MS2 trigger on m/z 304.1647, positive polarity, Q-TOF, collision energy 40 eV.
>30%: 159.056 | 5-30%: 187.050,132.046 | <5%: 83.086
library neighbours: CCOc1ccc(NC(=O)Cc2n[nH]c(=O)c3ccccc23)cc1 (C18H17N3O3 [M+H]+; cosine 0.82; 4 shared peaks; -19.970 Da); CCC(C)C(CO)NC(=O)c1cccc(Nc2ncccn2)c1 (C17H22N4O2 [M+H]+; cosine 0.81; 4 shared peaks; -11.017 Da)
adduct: [M+H]+
formula: C16H21N3O3
smiles: CC(C)(O)C(C)(C)NC(=O)Cn1ncc2ccccc2c1=O
